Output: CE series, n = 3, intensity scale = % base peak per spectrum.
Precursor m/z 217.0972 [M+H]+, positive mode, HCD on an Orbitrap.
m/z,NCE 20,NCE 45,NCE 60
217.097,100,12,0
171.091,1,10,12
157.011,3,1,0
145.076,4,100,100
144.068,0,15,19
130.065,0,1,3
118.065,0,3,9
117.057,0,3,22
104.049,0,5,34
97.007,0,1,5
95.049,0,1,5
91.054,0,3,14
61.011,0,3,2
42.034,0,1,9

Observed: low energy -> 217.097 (C12H13N2O2+) base peak; high energy -> 145.076 (C9H9N2+) base peak.
Question: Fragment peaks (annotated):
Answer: 171.091 C11H11N2+, 145.076 C9H9N2+, 144.068 C9H8N2+
Question: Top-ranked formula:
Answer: C12H12N2O2
Question: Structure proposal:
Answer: OC(=O)C(C)n1ccnc1-c1ccccc1
